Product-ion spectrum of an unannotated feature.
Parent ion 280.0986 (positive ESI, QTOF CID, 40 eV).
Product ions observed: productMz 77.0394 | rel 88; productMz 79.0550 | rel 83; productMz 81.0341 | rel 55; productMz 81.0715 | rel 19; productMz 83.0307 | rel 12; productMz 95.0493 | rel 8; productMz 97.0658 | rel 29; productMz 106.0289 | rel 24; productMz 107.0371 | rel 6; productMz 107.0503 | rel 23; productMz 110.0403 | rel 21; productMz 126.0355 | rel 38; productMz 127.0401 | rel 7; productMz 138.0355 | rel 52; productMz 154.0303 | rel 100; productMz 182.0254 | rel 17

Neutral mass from [M+H]+: 280.0986 - 1.0073 = 279.0913 Da.
With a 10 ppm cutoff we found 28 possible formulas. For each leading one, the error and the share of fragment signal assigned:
C7H14FN7O2S -0.2 ppm, 95%
C8H18N5O2PS -2.0 ppm, 95%
C14H14FNO4 +2.3 ppm, 95%
Tied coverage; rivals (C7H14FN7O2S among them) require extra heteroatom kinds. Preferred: C14H14FNO4, +2.3 ppm, RDBE 8.
Explaining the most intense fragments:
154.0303 C7H5FNO2+, loss of C7H10O2
138.0355 C7H5FNO+, loss of C7H10O3
126.0355 C6H5FNO+, loss of C8H10O3
110.0403 C6H5FN+, loss of C8H10O4
106.0289 C6H4NO+, loss of C8H11FO3
97.0658 C6H9O+, loss of C8H6FNO3
81.0715 C6H9+, loss of C8H6FNO4
Compound: 3-fluoro-4-{7-oxabicyclo[2.2.1]heptane-2-amido}benzoic acid. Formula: C14H14FNO4. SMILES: O=C(O)c1ccc(NC(=O)C2CC3CCC2O3)c(F)c1.
